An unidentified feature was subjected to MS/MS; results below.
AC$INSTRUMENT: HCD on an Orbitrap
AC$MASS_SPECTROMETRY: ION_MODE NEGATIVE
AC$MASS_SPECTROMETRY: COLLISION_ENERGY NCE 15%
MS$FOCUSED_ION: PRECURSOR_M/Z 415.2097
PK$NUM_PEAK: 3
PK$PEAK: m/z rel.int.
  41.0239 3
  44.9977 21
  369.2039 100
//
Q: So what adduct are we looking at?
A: [M+HCOO]-
Q: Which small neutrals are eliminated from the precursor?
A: CH2O2 (formic acid from the adduct) to 369.2039
Q: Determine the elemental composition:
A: C19H26N6O2
Q: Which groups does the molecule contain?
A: amide; lactam; pyrazole
Q: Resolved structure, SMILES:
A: Cc1nn(C)c(C)c1CC(=O)NC1CC(=O)N(C2CC2)C1c1ccnn1C
